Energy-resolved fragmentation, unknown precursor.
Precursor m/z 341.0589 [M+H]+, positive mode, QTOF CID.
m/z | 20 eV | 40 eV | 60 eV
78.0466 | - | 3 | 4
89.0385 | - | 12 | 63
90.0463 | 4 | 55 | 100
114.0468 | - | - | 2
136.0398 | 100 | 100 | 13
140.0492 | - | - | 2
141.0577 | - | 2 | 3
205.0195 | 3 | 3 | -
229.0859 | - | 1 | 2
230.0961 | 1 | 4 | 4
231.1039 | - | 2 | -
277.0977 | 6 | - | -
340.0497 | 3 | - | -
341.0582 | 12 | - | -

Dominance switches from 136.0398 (C7H6NO2+) to 90.0463 (C7H6+) across the collision energy range.
MS2 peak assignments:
136.0398 C7H6NO2+, 90.0463 C7H6+, 89.0385 C7H5+
Predicted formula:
C17H12N2O4S
What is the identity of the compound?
3-[(3-nitrophenyl)methyl]-2lambda6-thia-3-azatricyclo[6.3.1.0,4,12]dodeca-1(12),4,6,8,10-pentaene-2,2-dione
Putative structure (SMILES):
O=[N+]([O-])c1cccc(CN2c3cccc4cccc(c34)S2(=O)=O)c1
